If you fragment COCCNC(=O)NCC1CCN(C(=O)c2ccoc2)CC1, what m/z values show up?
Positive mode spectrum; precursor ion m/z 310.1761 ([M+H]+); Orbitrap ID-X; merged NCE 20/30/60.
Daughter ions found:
idx;Peak m/z;Int.;ion
1;95.0124;1.00;C5H3O2+
2;76.0753;0.64;C3H10NO+
3;235.1075;0.52;C12H15N2O3+
4;44.0493;0.51;C2H6N+
5;209.1281;0.34;C11H17N2O2+
6;310.1762;0.19;C15H24N3O4+
7;192.1015;0.17;C11H14NO2+
8;278.1499;0.04;C14H20N3O3+
